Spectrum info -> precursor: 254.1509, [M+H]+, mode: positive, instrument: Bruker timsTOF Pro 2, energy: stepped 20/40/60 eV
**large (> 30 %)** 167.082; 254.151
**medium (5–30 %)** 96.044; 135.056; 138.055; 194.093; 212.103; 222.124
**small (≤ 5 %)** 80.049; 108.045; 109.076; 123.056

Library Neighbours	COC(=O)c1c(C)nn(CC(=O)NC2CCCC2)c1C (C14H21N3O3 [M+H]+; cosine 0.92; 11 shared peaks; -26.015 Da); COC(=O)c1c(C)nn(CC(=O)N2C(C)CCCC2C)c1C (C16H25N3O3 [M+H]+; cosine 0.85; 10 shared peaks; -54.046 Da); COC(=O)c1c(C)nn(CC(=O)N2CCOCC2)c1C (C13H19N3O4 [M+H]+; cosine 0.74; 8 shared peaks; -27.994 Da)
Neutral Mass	253.1426
Candidate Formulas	C12H19N3O3 (+3.9 ppm), C12H19F4N (-6.9 ppm), C9H23N3O3S (-9.4 ppm); 9 CHNOPSFCl formulas within 10 ppm
Formula	C12H19N3O3
Fragments	222.124 C11H16N3O2+, 212.103 C9H14N3O3+, 194.093 C9H12N3O2+, 167.082 C8H11N2O2+, 135.056 C7H7N2O+
Smiles	COC(=O)c1c(C)nn(CC(=O)NC(C)C)c1C
